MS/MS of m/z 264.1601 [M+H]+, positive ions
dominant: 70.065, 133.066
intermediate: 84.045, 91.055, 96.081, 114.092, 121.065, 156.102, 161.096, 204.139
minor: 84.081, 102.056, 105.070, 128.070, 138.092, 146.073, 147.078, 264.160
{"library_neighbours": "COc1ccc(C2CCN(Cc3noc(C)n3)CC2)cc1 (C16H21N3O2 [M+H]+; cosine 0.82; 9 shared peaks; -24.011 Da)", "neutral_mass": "263.1521", "formula": "C15H21NO3", "fragments": "204.139 C13H18NO+; 161.096 C11H13O+; 133.066 C9H9O+; 96.081 C6H10N+; 70.065 C4H8N+", "rdbe": "6", "groups": "carboxylic acid; methoxy; tertiary amine; benzene ring; piperidine", "smiles": "COc1ccc(C2CCN(CCC(=O)O)CC2)cc1", "instrument": "Bruker timsTOF Pro 2", "collision_energy": "40 eV", "ccs": "165.9"}
